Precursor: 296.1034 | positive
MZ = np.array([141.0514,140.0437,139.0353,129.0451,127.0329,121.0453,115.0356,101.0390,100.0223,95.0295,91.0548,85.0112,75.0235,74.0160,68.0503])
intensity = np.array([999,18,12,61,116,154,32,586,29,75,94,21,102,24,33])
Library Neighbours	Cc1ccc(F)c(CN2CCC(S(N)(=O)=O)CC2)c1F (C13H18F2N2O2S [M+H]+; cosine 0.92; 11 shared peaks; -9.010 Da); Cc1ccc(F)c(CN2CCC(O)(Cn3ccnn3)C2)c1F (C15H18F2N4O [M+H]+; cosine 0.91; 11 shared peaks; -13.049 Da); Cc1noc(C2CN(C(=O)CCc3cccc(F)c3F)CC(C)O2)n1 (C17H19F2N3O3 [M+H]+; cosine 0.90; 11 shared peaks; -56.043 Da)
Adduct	[M+H]+
Neutral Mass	295.0955
Candidate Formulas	C9H19ClN5O2P (-1.2 ppm), C14H15F2N3S (+2.2 ppm), C10H15F2N3O5 (-6.3 ppm), C12H19ClFNO4 (-8.6 ppm), C10H18ClN3O5 (+8.9 ppm); 36 CHNOPSFCl formulas within 10 ppm
Formula	C14H15F2N3S
Fragments	141.0514 C8H7F2+, 121.0453 C8H6F+, 101.0390 C8H5+
Diagnostic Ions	91.0548 = benzyl/tropylium
Groups	secondary amine, benzene ring, aryl fluoride
Smiles	Cc1cc(F)c(CNCc2nnc(C3CC3)s2)c(F)c1
Instrument	Bruker timsTOF Pro 2
Collision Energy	60 eV
Ccs	167.6
